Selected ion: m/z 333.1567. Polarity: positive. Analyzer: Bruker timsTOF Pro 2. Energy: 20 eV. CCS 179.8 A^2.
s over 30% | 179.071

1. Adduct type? [M+H]+
2. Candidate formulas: C15H25ClN2O4 (-2.6 ppm), C16H20N4O4 (+2.9 ppm), C8H25ClN8O2S (-4.7 ppm), C16H20F4N2O (-5.3 ppm), C11H18F2N8O2 (-8.0 ppm); 47 CHNOPSFCl formulas within 10 ppm
3. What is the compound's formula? C16H20N4O4
4. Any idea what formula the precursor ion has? C16H21N4O4+
5. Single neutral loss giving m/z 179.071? C6H10N4O
6. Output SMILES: COc1ccc(C(=O)NC2CCOC2c2ncn[nH]2)c(C)c1OC
7. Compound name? 3,4-dimethoxy-2-methyl-N-[(2R,3S)-2-(1H-1,2,4-triazol-5-yl)oxolan-3-yl]benzamide
